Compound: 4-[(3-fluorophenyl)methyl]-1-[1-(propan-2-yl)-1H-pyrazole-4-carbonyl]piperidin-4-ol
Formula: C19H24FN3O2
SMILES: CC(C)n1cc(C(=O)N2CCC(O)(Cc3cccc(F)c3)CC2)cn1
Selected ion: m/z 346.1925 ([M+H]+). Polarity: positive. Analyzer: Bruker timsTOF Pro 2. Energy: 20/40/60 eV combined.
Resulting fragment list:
mzs = { 95.0245, 137.0713, 192.1186, 328.1824, 346.1931 };
intensities = { 1.00, 0.68, 0.02, 0.42, 0.17 };
annotation = ["C4H3N2O+", "C7H9N2O+", "C12H15FN+", "C19H23FN3O+", "C19H25FN3O2+"]
Collision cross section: 189.0
